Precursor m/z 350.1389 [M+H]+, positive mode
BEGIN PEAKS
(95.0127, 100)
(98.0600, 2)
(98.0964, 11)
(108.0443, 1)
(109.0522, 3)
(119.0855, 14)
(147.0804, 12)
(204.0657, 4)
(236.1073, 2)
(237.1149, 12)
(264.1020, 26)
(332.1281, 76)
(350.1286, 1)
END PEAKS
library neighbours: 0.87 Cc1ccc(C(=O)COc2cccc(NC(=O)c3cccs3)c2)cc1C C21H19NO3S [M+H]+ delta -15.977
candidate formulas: C13H21ClFN5O3 (-0.2 ppm), C21H19NO4 (+0.6 ppm), C11H17F2N7O4 (+1.8 ppm); 35 CHNOPSFCl formulas within 5 ppm
formula: C21H19NO4
precursor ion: C21H20NO4+
fragments: 332.1281 C21H18NO3+; 264.1020 C17H14NO2+; 237.1149 C16H15NO+; 119.0855 C9H11+; 95.0127 C5H3O2+
smiles: Cc1ccc(C(=O)C(C)Oc2cccc(NC(=O)c3ccco3)c2)cc1
instrument: Orbitrap ID-X
collision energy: NCE 20%
